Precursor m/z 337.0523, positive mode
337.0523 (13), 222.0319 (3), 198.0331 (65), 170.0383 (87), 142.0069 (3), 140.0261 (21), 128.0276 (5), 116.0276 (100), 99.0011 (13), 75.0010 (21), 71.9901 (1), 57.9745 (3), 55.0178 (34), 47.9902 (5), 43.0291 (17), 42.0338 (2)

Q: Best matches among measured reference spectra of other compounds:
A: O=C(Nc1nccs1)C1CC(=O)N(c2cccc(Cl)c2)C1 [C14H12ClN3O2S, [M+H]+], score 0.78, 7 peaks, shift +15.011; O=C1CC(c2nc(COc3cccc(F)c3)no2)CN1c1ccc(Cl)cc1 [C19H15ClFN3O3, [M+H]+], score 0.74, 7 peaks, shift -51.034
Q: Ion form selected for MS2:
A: [M+H]+
Q: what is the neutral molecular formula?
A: C14H13ClN4O2S
Q: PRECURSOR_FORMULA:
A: C14H14ClN4O2S+
Q: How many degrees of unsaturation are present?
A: 10
Q: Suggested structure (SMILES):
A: C1(C(=O)Nc2nnc(C)s2)CC(=O)N(c2ccc(Cl)cc2)C1
Q: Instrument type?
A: Orbitrap ID-X, MSn scans merged into one pseudo-MS2
Q: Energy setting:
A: NCE 15/20/40/60 merged
